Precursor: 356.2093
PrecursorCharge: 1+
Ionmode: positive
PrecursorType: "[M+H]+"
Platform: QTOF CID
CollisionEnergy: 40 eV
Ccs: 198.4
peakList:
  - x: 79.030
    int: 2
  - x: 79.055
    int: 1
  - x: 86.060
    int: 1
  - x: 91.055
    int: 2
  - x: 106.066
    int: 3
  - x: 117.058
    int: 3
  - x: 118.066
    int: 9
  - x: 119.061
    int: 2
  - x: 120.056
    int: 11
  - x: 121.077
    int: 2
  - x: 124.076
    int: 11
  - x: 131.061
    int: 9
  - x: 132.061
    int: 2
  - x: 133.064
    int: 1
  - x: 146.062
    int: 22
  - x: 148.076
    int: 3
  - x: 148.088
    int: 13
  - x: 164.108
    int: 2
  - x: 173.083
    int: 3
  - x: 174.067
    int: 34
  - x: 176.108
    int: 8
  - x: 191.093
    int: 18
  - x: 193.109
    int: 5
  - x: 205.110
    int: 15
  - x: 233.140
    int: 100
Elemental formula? C19H25N5O2. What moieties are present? amide; aniline nitrogen; pyridine; pyrrolidine. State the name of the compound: 6-{3-[(5-ethylpyridin-2-yl)oxy]pyrrolidin-1-yl}-N-(propan-2-yl)pyridazine-3-carboxamide. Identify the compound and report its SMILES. CCc1ccc(OC2CCN(c3ccc(C(=O)NC(C)C)nn3)C2)nc1.
